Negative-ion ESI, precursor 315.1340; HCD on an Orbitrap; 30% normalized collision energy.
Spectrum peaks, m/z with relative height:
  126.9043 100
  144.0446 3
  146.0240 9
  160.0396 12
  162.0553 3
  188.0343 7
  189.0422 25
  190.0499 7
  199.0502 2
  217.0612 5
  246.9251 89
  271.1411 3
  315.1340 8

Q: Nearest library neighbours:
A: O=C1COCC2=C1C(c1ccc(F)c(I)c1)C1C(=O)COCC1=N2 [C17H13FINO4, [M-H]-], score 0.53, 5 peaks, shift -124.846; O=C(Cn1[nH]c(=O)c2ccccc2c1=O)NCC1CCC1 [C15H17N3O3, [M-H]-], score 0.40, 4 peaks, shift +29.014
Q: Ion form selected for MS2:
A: [M-H]-
Q: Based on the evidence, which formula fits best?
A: C17H20N2O4
